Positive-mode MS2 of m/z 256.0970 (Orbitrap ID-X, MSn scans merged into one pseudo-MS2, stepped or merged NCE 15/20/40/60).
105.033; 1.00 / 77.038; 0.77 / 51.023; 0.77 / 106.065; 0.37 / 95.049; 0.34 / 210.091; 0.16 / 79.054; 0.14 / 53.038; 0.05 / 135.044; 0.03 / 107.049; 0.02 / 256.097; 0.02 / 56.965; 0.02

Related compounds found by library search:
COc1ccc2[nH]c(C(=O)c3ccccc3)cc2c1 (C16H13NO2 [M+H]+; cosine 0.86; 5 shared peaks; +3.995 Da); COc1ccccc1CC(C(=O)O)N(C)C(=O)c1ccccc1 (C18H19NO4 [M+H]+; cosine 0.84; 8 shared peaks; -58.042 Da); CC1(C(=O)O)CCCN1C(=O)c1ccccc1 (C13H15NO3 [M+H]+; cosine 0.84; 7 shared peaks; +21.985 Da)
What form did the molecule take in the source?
[M+H]+
Which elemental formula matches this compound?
C15H13NO3
Identify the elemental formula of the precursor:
C15H14NO3+
What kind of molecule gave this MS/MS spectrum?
Benzenoids > Benzene and substituted derivatives > Benzoic acids and derivatives
Identify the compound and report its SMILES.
O=C(NC(C(=O)O)c1ccccc1)c1ccccc1
